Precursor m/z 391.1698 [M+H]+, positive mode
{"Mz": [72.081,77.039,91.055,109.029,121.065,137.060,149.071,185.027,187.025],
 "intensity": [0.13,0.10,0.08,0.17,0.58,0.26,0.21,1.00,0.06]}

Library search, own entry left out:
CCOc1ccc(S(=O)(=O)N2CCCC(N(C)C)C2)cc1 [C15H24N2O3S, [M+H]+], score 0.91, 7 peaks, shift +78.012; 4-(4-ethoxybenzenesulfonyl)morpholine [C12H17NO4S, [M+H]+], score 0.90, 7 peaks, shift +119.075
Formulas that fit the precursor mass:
C20H26N2O4S (+3.1 ppm), C10H24F2N8O4S (+4.1 ppm), C13H26F3N4O4P (-4.7 ppm); 120 CHNOPSFCl formulas within 10 ppm
What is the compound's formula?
C20H26N2O4S
Precursor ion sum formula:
C20H27N2O4S+
Class-specific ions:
77.039 = phenyl
Identify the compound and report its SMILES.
CCCN(CC(=O)Nc1ccccc1C)S(=O)(=O)c1ccc(OCC)cc1
Instrument:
Bruker timsTOF Pro 2
Collision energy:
40 eV
CCS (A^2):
194.9
